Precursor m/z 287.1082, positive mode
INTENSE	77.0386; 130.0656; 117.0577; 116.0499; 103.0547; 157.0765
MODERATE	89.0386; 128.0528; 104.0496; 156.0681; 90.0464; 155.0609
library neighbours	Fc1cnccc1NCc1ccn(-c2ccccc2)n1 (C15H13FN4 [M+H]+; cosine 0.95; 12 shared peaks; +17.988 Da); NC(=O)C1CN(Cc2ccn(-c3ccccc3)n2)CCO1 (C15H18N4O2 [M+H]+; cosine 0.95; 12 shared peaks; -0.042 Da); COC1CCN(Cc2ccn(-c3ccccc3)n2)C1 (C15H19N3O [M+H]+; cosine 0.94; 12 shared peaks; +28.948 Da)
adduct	[M+H]+
formula	C13H14N6S
fragments	157.0765 C10H9N2+, 156.0681 C10H8N2+, 77.0386 C6H5+
smiles	Cn1c(N)nnc1SCc1ccn(-c2ccccc2)n1
instrument	Bruker timsTOF Pro 2
collision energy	60 eV
ccs	165.1
